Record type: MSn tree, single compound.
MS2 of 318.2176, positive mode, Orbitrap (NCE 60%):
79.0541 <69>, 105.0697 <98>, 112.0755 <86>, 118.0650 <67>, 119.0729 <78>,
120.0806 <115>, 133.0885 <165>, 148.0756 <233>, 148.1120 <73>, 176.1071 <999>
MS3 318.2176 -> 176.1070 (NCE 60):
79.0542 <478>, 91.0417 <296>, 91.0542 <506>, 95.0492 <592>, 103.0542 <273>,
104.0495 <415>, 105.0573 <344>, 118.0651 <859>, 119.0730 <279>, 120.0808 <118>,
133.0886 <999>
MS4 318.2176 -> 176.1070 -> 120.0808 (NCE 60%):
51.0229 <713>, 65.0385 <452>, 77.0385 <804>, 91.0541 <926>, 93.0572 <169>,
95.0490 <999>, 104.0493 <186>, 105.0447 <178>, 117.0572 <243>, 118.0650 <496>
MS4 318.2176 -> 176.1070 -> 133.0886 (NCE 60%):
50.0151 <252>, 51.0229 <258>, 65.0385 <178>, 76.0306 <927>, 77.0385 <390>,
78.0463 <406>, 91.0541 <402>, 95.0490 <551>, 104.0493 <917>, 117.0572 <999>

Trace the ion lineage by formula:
C18H28N3O2+ -(C7H14N2O)-> C11H14NO+ -(C3H4O)-> C8H10N+
C18H28N3O2+ -(C7H14N2O)-> C11H14NO+ -(C2H3O)-> C9H11N+
Adduct: [M+H]+
Formula: C18H27N3O2
Smiles: C1COCC2CN(C(=O)c3ccc(N(CC)CC)cc3)CCN12
